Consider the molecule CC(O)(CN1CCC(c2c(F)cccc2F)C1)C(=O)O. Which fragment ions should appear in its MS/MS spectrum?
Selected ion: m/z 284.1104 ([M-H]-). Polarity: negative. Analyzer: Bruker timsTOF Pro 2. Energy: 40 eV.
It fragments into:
<Mz>93.015 113.020 113.040 121.046 133.046 147.061 148.057 153.053 154.066 160.057 162.073 163.056 174.073 176.088 178.067 190.068 202.067 218.099 284.111</Mz>
<h>8 14 19 9 100 15 34 5 11 14 26 4 17 16 15 20 9 39 6</h>
CCS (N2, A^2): 170.1
